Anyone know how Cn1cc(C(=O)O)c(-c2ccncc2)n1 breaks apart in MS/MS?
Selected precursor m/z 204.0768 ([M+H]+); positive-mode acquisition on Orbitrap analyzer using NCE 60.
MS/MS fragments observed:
- high (> 30 %): 105.0446, 117.0572, 130.0650, 160.0868
- mid (5–30 %): 103.0541, 104.0493, 186.0661, 204.0767
